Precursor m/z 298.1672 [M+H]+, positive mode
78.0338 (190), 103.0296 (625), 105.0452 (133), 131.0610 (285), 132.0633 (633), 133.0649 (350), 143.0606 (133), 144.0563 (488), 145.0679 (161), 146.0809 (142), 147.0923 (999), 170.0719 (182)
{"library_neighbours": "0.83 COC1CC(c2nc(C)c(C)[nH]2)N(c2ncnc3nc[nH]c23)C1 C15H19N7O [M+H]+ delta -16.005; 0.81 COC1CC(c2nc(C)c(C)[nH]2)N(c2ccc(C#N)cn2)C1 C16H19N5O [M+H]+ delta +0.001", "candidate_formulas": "C8H21ClFN9 (+2.3 ppm), C14H24N3O2P (-2.3 ppm), C16H19N5O (+3.2 ppm), C12H24FNO6 (+3.9 ppm), C13H29ClNO2P (-8.5 ppm); 19 CHNOPSFCl formulas within 10 ppm", "formula": "C16H19N5O", "fragments": "170.0719 C10H8N3+; 147.0923 C9H11N2+; 144.0563 C8H6N3+; 143.0606 C9H7N2+; 131.0610 C8H7N2+; 105.0452 C6H5N2+; 103.0296 C6H3N2+; 78.0338 C5H4N+", "smiles": "C1C(OC)CC(c2nc(C)c(C)[nH]2)N1c1ncccc1C#N", "instrument": "Bruker timsTOF Pro 2", "collision_energy": "60 eV", "ccs": "168.5"}
